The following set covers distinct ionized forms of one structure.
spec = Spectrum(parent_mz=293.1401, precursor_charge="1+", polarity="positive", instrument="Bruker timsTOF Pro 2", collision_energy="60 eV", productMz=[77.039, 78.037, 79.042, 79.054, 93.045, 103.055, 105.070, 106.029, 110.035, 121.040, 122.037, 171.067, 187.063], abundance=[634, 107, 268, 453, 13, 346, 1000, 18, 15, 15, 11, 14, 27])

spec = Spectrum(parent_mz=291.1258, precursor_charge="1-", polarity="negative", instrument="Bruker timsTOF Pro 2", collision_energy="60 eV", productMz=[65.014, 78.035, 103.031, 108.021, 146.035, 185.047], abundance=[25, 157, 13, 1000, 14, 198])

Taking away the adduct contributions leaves 292.1328 from 293.1401 as [M+H]+, 292.1331 from 291.1258 as [M-H]-.
Formula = C17H16N4O
Fragments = from the [M+H]+ precursor, 105.070 C8H9+, 103.055 C8H7+, 79.054 C6H7+, 79.042 C5H5N+, 77.039 C6H5+
Smiles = Cc1ccc(Cn2nccc2NC(=O)c2cccnc2)cc1
